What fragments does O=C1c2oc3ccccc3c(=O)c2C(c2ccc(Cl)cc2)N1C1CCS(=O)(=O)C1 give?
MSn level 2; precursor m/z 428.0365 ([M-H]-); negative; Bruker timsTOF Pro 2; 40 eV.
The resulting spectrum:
Ion m/z|norm. int. %|label
310.0275|100|C17H9ClNO3-
145.0294|24|C9H5O2-
282.0327|23|C16H9ClNO2-
267.0215|10|C16H8ClO2-
135.9954|5|C7H3ClN-
190.0064|3|C10H5ClNO-
309.0207|3|
246.0567|2|C16H8NO2-
274.0509|2|C17H8NO3-
266.0375|2|C16H9ClNO-
